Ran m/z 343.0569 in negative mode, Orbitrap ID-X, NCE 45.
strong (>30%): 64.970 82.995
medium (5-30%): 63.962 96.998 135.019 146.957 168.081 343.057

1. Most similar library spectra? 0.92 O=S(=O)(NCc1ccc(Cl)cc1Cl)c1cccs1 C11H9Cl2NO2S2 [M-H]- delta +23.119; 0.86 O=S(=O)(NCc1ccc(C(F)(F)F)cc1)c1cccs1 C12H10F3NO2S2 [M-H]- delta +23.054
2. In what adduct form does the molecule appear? [M-H]-
3. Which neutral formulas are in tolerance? C13H12F3N4O2P (-2.4 ppm), C17H16N2O2S2 (-3.3 ppm), C8H18FN6O2PS2 (-3.6 ppm), C9H9F5N6O3 (-4.2 ppm), C14H17ClF4OS (+4.9 ppm); 61 CHNOPSFCl formulas within 5 ppm
4. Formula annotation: C17H16N2O2S2
5. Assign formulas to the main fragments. 168.081 C12H10N-, 82.995 C4H3S-, 64.970 HO2S-
6. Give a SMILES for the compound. Cc1cccc(-c2ncccc2CNS(=O)(=O)c2cccs2)c1
7. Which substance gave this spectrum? N-{[2-(3-METHYLPHENYL)PYRIDIN-3-YL]METHYL}THIOPHENE-2-SULFONAMIDE
